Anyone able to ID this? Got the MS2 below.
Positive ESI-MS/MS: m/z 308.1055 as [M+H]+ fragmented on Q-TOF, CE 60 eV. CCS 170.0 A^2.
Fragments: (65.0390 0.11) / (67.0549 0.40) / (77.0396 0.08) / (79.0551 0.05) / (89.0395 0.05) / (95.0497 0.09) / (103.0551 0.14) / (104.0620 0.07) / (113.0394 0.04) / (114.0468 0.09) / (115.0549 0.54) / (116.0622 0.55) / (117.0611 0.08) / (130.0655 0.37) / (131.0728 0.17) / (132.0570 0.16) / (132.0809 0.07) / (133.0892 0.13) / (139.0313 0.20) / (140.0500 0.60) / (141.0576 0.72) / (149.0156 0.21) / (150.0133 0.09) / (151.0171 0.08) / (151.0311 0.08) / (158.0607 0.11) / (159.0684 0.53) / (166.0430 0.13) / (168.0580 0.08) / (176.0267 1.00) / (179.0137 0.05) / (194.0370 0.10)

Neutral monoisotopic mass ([M+H]+): 308.1055 - 1.0073 = 307.0982 Da
45 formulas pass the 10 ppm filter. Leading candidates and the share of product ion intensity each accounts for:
C16H18ClNO3 +2.3 ppm, 97%
C15H18NO4P +2.9 ppm, 97%
C14H14FN3O4 +4.5 ppm, 96%
Fragment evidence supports C16H18ClNO3 and C15H18NO4P equally; accepted formula C16H18ClNO3 at +2.3 ppm with RDBE 8.
Observed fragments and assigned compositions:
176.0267 C10H7ClN+, loss of C6H12O3
159.0684 C10H9NO+, loss of C6H10ClO2
141.0576 C10H7N+, loss of C6H12ClO3
140.0500 C10H6N+, loss of C6H13ClO3
116.0622 C9H8+, loss of C7H11ClNO3
115.0549 C9H7+, loss of C7H12ClNO3
67.0549 C5H7+, loss of C11H12ClNO3
Explained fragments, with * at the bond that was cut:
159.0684 *C(=O)N1CCc2ccc(*)cc2C1
67.0549 *C1(*)CCCC1
Spectrum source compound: C(=O)(O)C1(C(=O)N2CCc3ccc(Cl)cc3C2)CCCC1, C16H18ClNO3.
